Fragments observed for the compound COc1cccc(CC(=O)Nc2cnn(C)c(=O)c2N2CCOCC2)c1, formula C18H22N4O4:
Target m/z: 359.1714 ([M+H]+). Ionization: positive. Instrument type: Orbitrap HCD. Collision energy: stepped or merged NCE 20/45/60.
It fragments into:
91.054 / 11,
121.065 / 82,
165.077 / 4,
167.093 / 35,
209.104 / 6,
211.119 / 58,
220.096 / 4,
359.171 / 100
